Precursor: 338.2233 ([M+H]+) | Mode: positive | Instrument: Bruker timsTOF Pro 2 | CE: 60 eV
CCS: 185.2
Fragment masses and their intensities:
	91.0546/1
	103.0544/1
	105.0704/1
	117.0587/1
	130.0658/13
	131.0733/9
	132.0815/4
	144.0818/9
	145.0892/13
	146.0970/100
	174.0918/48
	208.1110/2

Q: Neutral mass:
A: 337.2154
Q: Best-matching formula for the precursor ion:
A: C21H28N3O+
Q: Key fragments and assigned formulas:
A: 174.0918 C11H12NO+, 146.0970 C10H12N+, 145.0892 C10H11N+, 131.0733 C9H9N+, 130.0658 C9H8N+
Q: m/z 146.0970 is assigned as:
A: C10H12N+
Q: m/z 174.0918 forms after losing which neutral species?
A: C10H16N2
Q: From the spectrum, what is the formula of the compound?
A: C21H27N3O
Q: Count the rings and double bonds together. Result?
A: 10
Q: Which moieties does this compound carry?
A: lactam, secondary amine, tertiary amine, benzene ring
Q: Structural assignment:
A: CN1C(=O)CCc2cc(CNCC(c3ccccc3)N(C)C)ccc21
